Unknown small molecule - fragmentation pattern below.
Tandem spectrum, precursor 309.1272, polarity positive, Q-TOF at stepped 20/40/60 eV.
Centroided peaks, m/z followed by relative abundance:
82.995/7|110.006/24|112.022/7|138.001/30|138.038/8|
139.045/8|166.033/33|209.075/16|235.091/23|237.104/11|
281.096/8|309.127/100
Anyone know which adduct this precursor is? [M+H]+. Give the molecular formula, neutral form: C15H20N2O3S. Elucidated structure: CCOC(=O)C1CCCN1C(=O)c1ccnc(SCC)c1.
